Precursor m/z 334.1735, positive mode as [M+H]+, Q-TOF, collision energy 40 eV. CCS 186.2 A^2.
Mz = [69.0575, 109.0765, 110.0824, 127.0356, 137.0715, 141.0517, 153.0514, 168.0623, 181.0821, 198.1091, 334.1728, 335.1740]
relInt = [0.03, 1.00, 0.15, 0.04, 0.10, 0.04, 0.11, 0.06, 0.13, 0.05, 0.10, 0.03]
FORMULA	C18H21F2N3O
FRAGMENTS	181.0821 C11H11F2+, 168.0623 C9H8F2N+, 153.0514 C9H7F2+, 137.0715 C7H9N2O+, 109.0765 C6H9N2+
SMILES	Cc1[nH]nc(C)c1CC(=O)N1CCc2cc(F)c(F)cc2C1CC
